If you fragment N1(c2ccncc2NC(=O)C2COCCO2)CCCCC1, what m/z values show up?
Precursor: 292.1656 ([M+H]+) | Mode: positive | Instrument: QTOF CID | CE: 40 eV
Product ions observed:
204.114	999
264.171	822
292.166	421
174.103	160
176.119	137
178.134	105
121.040	88
146.072	57
Ion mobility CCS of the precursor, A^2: 168.3
